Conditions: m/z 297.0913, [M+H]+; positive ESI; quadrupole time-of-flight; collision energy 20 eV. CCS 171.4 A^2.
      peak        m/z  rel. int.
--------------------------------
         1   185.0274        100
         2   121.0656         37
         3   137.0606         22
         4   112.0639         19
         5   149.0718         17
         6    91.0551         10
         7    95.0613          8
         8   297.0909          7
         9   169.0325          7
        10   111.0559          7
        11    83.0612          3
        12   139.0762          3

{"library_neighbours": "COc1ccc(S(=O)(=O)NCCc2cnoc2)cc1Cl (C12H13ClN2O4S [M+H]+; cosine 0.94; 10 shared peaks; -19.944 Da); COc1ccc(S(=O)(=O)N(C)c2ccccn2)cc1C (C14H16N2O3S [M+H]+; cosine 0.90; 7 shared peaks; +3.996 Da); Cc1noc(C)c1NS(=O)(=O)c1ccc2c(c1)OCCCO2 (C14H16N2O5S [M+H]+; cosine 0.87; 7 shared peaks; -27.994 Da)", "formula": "C13H16N2O4S", "fragments": "185.0274 C8H9O3S+; 121.0656 C8H9O+; 112.0639 C5H8N2O+; 95.0613 C5H7N2+; 91.0551 C7H7+", "smiles": "COc1ccc(S(=O)(=O)NCCc2cnoc2)cc1C", "name": "4-methoxy-3-methyl-N-[2-(1,2-oxazol-4-yl)ethyl]benzene-1-sulfonamide"}
